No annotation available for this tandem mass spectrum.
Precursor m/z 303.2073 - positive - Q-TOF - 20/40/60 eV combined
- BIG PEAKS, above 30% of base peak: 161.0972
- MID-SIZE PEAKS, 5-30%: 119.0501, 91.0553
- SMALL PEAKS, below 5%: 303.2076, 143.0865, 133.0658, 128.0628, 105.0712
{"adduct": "[M+H]+", "formula": "C18H26N2O2", "smiles": "c1c(CN2CCC(NC(C)=O)CC2)ccc2c1CC(C)(C)O2"}
